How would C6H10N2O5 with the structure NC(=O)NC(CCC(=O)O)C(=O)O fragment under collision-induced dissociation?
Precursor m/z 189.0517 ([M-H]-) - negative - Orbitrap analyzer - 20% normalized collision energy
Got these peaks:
 m/z (Th)       int
 146.0450       100
 128.0346        32
 102.0554        15
